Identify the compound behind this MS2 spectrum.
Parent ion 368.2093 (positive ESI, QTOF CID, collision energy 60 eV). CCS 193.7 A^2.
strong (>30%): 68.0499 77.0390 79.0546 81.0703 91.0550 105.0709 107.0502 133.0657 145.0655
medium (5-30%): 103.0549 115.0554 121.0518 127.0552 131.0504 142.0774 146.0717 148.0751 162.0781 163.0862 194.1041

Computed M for [M+H]+: 368.2093 - 1.0073 = 367.2020
Of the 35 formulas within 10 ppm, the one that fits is C20H25N5O2 (+3.3 ppm, RDBE 11).
Interpreting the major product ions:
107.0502 C7H7O+, loss of C13H19N5O
105.0709 C8H9+, loss of C12H17N5O2
81.0703 C6H9+, loss of C14H17N5O2
79.0546 C6H7+, loss of C14H19N5O2
77.0390 C6H5+, loss of C14H21N5O2; phenyl
The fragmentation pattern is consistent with COCc1cc(N(C)C2CC(Oc3ccccc3)C2(C)C)n2ncnc2n1, formula C20H25N5O2.
